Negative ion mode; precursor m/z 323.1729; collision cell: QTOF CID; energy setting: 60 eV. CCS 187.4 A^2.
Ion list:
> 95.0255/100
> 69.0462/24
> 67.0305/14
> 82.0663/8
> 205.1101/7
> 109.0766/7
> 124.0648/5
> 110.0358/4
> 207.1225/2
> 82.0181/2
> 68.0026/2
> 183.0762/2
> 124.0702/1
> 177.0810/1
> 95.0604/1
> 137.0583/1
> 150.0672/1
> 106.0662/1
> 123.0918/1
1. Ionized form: [M-H]-
2. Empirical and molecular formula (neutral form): C15H24N4O4
3. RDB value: 6
4. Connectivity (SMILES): CCCc1noc(CN2CCN(C3(C(=O)O)CCOC3)CC2)n1
